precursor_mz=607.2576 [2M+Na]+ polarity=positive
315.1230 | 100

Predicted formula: C14H17FN4O2
Formula, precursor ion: C28H34F2N8NaO4+
Which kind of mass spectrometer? Bruker timsTOF Pro 2
Collision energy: 20 eV
Collision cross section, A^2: 244.1
